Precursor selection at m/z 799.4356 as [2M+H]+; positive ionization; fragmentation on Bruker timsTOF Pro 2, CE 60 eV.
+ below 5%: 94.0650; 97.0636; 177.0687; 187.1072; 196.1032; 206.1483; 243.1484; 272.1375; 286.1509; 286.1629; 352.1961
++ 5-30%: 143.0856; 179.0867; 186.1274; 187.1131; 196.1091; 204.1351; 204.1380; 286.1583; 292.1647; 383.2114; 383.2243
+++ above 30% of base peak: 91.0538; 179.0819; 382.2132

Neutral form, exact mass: 399.2158. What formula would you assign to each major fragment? 382.2132 C22H28N3O3+; 292.1647 C15H22N3O3+; 204.1380 C13H18NO+; 196.1091 C9H14N3O2+; 187.1131 C13H15O+; 186.1274 C13H16N+; 179.0819 C9H11N2O2+; 91.0538 C7H7+. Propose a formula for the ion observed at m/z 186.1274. C13H16N+. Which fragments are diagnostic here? 91.0538 = benzyl/tropylium. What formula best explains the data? C22H29N3O4. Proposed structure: CC1Cc2c(C(=O)N(Cc3ccccc3)CC3(O)CCOCC3)n[nH]c2C(C)O1.
